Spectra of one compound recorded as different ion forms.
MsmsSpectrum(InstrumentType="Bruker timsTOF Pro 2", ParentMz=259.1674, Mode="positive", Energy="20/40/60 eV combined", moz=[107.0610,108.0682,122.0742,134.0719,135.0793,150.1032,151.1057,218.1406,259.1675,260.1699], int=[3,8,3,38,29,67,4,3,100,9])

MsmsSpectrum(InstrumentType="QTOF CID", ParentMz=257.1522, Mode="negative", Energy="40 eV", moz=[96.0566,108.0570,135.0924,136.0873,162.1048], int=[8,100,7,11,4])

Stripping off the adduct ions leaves 258.1601 from 259.1674 as [M+H]+; 258.1595 from 257.1522 as [M-H]-.
formula: C13H18N6
fragments: from the [M-H]- precursor, 162.1048 C9H12N3-; 136.0873 C7H10N3-; 135.0924 C8H11N2-; 108.0570 C5H6N3-; 96.0566 C4H6N3-
smiles: Cc1nc(C2CN(c3cc(C(C)C)ncn3)C2)n[nH]1
name: 4-[3-(5-methyl-1H-1,2,4-triazol-3-yl)azetidin-1-yl]-6-(propan-2-yl)pyrimidine
